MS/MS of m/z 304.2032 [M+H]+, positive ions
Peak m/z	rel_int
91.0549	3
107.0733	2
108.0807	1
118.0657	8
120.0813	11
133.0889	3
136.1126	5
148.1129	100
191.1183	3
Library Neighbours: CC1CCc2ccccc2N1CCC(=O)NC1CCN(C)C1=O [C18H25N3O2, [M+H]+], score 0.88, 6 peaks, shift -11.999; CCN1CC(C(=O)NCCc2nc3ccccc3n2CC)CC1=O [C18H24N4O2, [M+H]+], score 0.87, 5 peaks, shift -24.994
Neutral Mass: 303.1947
Candidate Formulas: C14H26FN3O3 (+0.3 ppm), C17H25N3O2 (+4.1 ppm), C14H29N3O2S (-7.0 ppm), C22H25N (-9.2 ppm); 12 CHNOPSFCl formulas within 10 ppm
Formula: C17H25N3O2
Fragments: 148.1129 C10H14N+, 136.1126 C9H14N+, 133.0889 C9H11N+, 120.0813 C8H10N+, 118.0657 C8H8N+
Diagnostic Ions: 91.0549 = benzyl/tropylium
Smiles: CCN(C)c1ccccc1CNC(=O)NC1CC2CCC1O2
Instrument: Bruker timsTOF Pro 2
Collision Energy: 40 eV
Ccs: 172.9
